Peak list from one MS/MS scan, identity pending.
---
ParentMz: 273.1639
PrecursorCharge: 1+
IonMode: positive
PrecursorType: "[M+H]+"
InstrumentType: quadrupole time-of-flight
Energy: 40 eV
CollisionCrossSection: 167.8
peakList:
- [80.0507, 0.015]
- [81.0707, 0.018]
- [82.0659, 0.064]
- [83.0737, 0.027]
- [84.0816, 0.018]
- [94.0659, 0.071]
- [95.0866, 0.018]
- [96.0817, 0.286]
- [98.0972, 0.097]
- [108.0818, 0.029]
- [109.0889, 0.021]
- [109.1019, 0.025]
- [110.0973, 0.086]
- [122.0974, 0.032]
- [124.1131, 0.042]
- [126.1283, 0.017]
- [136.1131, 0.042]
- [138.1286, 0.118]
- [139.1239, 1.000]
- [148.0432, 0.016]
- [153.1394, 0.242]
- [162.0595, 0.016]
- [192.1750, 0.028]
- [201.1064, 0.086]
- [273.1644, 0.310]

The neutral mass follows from [M+H]+ as 273.1639 - 1.0073 = 272.1566 Da.
At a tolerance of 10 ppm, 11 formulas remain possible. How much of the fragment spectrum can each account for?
C11H18F2N6 +1.9 ppm, 95%
C8H19F3N6O -2.3 ppm, 10%
C13H24N2O2S +2.8 ppm, 100%
C15H25ClO2 +8.5 ppm, 6%
C13H24N2O2S (+2.8 ppm, RDBE 3) gives the best fit to the product ions.
Fragment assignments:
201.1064 C9H17N2OS+, loss of C4H8O
153.1394 C9H17N2+, loss of C4H8O2S
139.1239 C8H15N2+, loss of C5H10O2S
138.1286 C9H16N+, loss of C4H9NO2S
110.0973 C7H12N+, loss of C6H13NO2S
98.0972 C6H12N+, loss of C7H13NO2S
96.0817 C6H10N+, loss of C7H15NO2S
94.0659 C6H8N+, loss of C7H17NO2S
82.0659 C5H8N+, loss of C8H17NO2S
The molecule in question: 3-methyl-2-[(1-methylcyclopropyl)sulfonyl]-2,8-diazaspiro[4.5]decane (C13H24N2O2S), SMILES CC1CC2(CCNCC2)CN1S(=O)(=O)C1(C)CC1.
